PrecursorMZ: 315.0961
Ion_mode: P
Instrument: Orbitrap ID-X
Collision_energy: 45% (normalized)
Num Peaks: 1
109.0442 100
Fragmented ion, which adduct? [M+H]+. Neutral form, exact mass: 314.0889. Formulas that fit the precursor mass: C17H15FN2OS (-0.3 ppm), C19H16ClFO (+4.6 ppm), C10H12F2N8S (+4.6 ppm); 30 CHNOPSFCl formulas within 5 ppm. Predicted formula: C17H15FN2OS. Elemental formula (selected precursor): C17H16FN2OS+. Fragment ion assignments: 109.0442 C7H6F+. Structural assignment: O=c1c2c3c(sc2ncn1Cc1ccc(F)cc1)CCCC3.
